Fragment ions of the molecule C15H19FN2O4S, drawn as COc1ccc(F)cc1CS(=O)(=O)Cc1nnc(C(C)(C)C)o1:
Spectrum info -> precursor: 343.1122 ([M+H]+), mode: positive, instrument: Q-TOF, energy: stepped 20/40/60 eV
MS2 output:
(139.056 100) "C8H8FO+",
(109.046 90) "C7H6F+",
(279.151 37),
(247.125 31),
(83.031 12) "C5H4F+",
(111.062 9) "C7H8F+",
(140.096 5) "C7H12N2O+",
(343.114 5) "C15H20FN2O4S+",
(191.062 3),
(137.052 2)
Collision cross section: 174.2
